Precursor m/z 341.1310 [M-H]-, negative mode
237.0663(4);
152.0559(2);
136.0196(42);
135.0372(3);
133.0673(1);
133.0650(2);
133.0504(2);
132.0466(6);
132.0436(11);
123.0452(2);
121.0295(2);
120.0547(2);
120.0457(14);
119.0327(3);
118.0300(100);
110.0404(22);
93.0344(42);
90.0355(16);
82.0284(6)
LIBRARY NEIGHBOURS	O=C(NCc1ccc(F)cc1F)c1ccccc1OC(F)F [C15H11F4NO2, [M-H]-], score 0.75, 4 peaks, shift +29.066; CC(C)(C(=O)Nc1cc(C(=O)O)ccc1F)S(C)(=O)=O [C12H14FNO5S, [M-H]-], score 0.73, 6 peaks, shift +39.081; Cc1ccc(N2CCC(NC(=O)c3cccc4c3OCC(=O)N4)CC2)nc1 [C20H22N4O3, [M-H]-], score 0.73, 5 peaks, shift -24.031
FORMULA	C19H19FN2O3
FRAGMENTS	237.0663 C14H9N2O2-, 120.0457 C7H6NO-, 118.0300 C7H4NO-, 110.0404 C6H5FN-, 93.0344 C6H5O-
GROUPS	amide; benzene ring; aryl fluoride
SMILES	C=CCOc1ccccc1CNC(=O)c1cc(NC(C)=O)ccc1F
INSTRUMENT	Bruker timsTOF Pro 2
COLLISION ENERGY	60 eV
CCS	180.1
